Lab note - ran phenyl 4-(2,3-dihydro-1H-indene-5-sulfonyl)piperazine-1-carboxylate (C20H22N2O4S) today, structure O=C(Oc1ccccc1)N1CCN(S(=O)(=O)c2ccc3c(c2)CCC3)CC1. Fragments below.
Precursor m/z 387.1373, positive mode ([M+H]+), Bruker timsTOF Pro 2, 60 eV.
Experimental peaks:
91.0541	36	C7H7+
113.0706	2	C5H9N2O+
115.0543	84	C9H7+
117.0701	100	C9H9+
145.0761	5	C9H9N2+
CCS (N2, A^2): 192.4
